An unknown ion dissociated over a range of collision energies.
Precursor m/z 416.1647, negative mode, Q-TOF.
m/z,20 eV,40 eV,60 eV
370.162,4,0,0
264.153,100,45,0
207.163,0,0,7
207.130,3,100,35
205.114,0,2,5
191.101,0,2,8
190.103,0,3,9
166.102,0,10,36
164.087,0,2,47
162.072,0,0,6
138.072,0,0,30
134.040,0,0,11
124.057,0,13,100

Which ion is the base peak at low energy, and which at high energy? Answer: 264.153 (C14H19FN3O-) and 124.057 (C7H7FN-), respectively.
1. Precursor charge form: [M+HCOO]-
2. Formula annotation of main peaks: 264.153 C14H19FN3O-, 207.130 C12H16FN2-, 164.087 C10H11FN-, 138.072 C8H9FN-, 124.057 C7H7FN-
3. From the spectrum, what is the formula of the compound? C17H26FN3O3S
4. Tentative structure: Cc1cc(F)ccc1N1CCCC(NC(=O)N(C)CCS(C)(=O)=O)C1
